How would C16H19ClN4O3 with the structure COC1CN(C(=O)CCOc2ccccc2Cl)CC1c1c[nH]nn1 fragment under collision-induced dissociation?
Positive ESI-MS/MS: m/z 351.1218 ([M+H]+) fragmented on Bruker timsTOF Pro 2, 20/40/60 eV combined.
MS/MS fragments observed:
intense: 80.0496 [C5H6N+] / 92.0497 [C6H6N+] / 109.0764 / 112.0762 [C6H10NO+] / 124.0759 [C7H10NO+] / 141.0105 [C7H6ClO+] / 169.1090 [C7H13N4O+] / 351.1219 [C16H20ClN4O3+]
CCS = 181.0
